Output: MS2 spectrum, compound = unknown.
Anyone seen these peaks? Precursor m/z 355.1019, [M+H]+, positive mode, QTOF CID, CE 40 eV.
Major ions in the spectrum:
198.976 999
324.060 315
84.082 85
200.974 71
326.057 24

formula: C16H23BrN2O2
smiles: N1(C(=O)CCc2ccc(OC)c(Br)c2)CCCC1CNC
